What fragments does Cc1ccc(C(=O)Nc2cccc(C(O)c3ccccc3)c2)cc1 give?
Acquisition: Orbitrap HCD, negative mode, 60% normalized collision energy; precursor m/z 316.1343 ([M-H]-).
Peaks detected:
m/z 41.998 RelativeIntensity 88 assignment CNO- / m/z 91.055 RelativeIntensity 11 assignment C7H7- / m/z 92.050 RelativeIntensity 100 assignment C6H6N- / m/z 116.050 RelativeIntensity 4 assignment C8H6N- / m/z 118.029 RelativeIntensity 22 assignment C7H4NO-
m/z 134.060 RelativeIntensity 10 assignment C8H8NO- / m/z 146.024 RelativeIntensity 7 assignment C8H4NO2- / m/z 194.060 RelativeIntensity 3 assignment C13H8NO- / m/z 196.076 RelativeIntensity 3 assignment C13H10NO- / m/z 206.061 RelativeIntensity 4 assignment C14H8NO-
m/z 210.091 RelativeIntensity 9 assignment C14H12NO- / m/z 224.070 RelativeIntensity 4 assignment C14H10NO2- / m/z 238.086 RelativeIntensity 10 assignment C15H12NO2- / m/z 316.133 RelativeIntensity 10 assignment C21H18NO2-
